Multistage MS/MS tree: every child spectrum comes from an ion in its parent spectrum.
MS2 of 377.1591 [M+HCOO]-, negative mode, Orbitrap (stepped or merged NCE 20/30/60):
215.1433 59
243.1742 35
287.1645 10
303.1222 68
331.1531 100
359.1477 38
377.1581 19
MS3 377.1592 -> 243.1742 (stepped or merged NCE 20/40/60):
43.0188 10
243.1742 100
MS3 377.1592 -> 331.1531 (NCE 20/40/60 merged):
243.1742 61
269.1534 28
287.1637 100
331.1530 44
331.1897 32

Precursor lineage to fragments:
C20H25O7- -(C3H2O6)-> C17H23O-
C20H25O7- -(CH2O2)-> C19H23O5-
{"formula": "C19H24O5", "class": "Lipids and lipid-like molecules > Prenol lipids > Diterpenoids", "np_class": "Terpenoids / Diterpenoids", "name": "Gibberellin A61", "smiles": "C=C1CC23CC1CCC2C12OC(=O)C(C)(CCC1O)C2C3C(=O)O", "reported_from": "Prunus persica, Eriobotrya japonica"}
